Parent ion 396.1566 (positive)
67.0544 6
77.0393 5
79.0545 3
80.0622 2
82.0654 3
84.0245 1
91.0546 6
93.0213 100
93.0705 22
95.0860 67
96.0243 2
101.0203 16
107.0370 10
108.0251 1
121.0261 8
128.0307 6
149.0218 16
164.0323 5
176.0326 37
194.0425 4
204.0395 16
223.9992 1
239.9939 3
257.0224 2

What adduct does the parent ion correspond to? [M+H]+. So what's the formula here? C16H24F3N3O3S. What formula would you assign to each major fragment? 176.0326 C7H5F3NO+, 95.0860 C7H11+, 93.0213 C5H3NO+. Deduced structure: CN(C)CC1CCC(NS(=O)(=O)c2ccc(OCC(F)(F)F)nc2)CC1. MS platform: Bruker timsTOF Pro 2. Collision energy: 60 eV. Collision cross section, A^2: 202.0.
